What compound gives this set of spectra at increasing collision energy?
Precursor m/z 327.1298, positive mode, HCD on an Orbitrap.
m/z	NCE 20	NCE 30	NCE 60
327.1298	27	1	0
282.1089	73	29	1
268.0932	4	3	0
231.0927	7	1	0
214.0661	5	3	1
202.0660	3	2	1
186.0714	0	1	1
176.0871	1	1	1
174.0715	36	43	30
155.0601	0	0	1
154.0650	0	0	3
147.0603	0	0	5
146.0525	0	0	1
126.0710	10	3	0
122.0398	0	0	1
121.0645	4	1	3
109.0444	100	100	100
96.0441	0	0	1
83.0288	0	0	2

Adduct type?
[M+H]+
Major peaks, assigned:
174.0715 C11H9FN+, 109.0444 C7H6F+
Molecular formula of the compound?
C19H16F2N2O
SMILES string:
O=C(Cc1cccn1-c1ccc(F)cc1)NCc1ccc(F)cc1
Known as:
2-[1-(4-FLUOROPHENYL)-1H-PYRROL-2-YL]-N-[(4-FLUOROPHENYL)METHYL]ACETAMIDE
